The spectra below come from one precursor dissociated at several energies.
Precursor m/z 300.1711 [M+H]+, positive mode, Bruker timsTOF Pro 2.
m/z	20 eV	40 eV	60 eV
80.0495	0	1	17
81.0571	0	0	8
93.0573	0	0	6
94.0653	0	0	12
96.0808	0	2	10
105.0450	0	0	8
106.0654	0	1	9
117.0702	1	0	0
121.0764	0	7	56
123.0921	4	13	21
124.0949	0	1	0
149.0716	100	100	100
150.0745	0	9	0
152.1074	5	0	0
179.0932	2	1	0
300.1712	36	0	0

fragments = 149.0716 C8H9N2O+, 123.0921 C7H11N2+, 121.0764 C7H9N2+, 94.0653 C6H8N+
formula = C17H21N3O2
smiles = Cc1ccc(NC(=O)NC(CO)Cc2ccccc2)c(C)n1
